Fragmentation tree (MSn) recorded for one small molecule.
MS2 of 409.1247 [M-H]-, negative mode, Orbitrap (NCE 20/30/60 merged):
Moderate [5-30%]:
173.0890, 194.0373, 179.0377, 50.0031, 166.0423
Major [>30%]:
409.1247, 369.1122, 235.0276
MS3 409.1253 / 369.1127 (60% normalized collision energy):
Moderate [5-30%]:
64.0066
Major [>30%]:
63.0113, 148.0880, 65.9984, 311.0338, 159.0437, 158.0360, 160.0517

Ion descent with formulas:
C19H20ClF2N4O2-, minus F2H2 gives C19H18ClN4O2-
- What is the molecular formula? C19H21ClF2N4O2
- Putative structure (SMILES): CC(C)Cn1ncc(C(=O)NC2CCN(c3ccc(Cl)cc3)C2=O)c1C(F)F
- Best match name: N-[1-(4-chlorophenyl)-2-oxopyrrolidin-3-yl]-5-(difluoromethyl)-1-(2-methylpropyl)-1H-pyrazole-4-carboxamide
